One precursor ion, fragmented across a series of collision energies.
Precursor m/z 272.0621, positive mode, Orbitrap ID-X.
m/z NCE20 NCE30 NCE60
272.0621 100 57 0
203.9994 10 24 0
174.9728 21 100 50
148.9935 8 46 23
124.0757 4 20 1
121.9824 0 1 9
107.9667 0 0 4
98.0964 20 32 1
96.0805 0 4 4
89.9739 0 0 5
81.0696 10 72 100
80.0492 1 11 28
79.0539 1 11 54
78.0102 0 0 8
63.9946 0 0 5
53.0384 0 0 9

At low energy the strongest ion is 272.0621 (C11H15ClN3OS+), but at high energy 81.0696 (C6H9+) outgrows it.
Which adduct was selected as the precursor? [M+H]+
Annotate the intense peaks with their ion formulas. 203.9994 C6H7ClN3OS+, 174.9728 C5H4ClN2OS+, 148.9935 C4H6ClN2S+, 124.0757 C7H10NO+, 98.0964 C6H12N+, 81.0696 C6H9+, 80.0492 C5H6N+, 79.0539 C6H7+
Formula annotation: C11H14ClN3OS
Inferred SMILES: Cc1nsc(NC(=O)N2CC3CCCC32)c1Cl
